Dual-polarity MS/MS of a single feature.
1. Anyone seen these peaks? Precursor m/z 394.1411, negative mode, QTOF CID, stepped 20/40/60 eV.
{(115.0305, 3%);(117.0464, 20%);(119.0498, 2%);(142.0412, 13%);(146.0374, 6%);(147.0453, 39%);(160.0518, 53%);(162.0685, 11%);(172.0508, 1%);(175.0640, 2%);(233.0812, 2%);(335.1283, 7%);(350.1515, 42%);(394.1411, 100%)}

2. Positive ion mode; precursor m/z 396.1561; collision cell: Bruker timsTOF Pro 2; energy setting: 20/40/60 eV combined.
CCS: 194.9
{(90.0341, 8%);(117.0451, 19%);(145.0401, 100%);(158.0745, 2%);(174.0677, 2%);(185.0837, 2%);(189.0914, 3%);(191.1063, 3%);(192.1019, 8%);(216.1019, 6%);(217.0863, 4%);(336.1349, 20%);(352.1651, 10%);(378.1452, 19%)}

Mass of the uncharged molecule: 395.1484 from 394.1411 as [M-H]-, 395.1488 from 396.1561 as [M+H]+.
Identify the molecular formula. C21H21N3O5. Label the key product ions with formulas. from the [M+H]+ precursor, 378.1452 C21H20N3O4+; 352.1651 C20H22N3O3+; 336.1349 C19H18N3O3+; 145.0401 C8H5N2O+; 117.0451 C7H5N2+. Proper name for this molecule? 2-[2-(1H-indazole-7-carbonyl)-6,7-dimethoxy-1,2,3,4-tetrahydroisoquinolin-1-yl]acetic acid. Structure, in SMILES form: COc1cc2c(cc1OC)C(CC(=O)O)N(C(=O)c1cccc3cn[nH]c13)CC2.
